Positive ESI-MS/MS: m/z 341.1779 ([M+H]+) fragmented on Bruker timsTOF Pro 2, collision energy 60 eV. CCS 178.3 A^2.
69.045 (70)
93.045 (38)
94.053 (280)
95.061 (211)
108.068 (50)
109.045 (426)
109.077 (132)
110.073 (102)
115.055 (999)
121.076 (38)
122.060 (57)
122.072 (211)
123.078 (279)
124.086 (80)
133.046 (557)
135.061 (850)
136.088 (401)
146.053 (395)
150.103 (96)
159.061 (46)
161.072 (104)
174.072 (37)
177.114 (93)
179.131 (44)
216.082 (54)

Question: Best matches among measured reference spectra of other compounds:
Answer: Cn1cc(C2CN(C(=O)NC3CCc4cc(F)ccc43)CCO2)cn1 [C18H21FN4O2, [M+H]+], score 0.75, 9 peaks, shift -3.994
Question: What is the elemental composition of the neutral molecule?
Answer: C19H21FN4O
Question: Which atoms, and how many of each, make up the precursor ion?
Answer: C19H22FN4O+
Question: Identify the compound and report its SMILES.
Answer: N1(c2ccnc(C)n2)CCN(C(=O)C2(c3cccc(F)c3)CC2)CC1
